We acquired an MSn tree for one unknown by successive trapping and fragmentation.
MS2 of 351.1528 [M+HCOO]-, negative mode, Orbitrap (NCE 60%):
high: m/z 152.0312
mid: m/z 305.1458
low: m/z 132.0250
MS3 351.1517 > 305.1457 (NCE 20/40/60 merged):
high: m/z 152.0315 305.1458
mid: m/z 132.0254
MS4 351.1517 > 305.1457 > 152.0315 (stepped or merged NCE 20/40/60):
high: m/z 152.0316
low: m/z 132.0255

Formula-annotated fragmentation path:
C18H21F2N2O3- -(CH2O2)-> C17H19F2N2O- -(C9H15NO)-> C8H4F2N-
1. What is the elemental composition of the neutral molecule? C17H20F2N2O
2. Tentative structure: CC1(C)CCC(NC(=O)c2cc3c(F)cc(F)cc3[nH]2)CC1
